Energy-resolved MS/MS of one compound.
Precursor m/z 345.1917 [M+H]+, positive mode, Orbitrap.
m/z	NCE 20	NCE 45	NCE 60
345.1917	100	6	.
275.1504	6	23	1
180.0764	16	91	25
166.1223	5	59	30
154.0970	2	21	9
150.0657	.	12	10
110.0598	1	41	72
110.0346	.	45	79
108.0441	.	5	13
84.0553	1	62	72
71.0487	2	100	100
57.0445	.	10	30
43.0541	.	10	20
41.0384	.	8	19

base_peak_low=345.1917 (C18H25N4O3+); base_peak_high=71.0487 (C4H7O+)
{"formula": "C18H24N4O3", "smiles": "CCCCOc1ccc(NC(=O)Nc2cnn(C3CCOC3)c2)cc1"}
